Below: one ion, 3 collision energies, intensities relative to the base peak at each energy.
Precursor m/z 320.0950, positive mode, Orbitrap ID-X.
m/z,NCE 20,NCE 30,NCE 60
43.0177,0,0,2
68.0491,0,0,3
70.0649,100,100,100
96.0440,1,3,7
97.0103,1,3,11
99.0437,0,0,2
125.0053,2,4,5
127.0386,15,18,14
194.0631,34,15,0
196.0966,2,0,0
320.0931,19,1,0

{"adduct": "[M+H]+", "fragments": "194.0631 C10H12NOS+; 127.0386 C6H7O3+; 97.0103 C5H5S+; 70.0649 C4H8N+", "formula": "C16H17NO4S", "smiles": "Cc1cc(OC2CCN(C(=O)Cc3cccs3)C2)cc(=O)o1"}
